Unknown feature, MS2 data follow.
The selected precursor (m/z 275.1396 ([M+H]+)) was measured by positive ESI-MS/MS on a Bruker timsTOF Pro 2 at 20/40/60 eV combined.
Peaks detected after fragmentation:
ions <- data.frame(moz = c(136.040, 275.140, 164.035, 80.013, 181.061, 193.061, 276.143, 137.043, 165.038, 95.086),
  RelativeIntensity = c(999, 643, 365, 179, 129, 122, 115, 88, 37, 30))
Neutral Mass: 274.1317
Precursor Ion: C15H19N2O3+
Formula: C15H18N2O3
Rdbe: 8
Smiles: O=C(c1ccc2c(n1)OCCO2)N1CCC2CCCC21
Name: rac-(3aR,6aR)-1-{2H,3H-[1,4]dioxino[2,3-b]pyridine-6-carbonyl}-octahydrocyclopenta[b]pyrrole
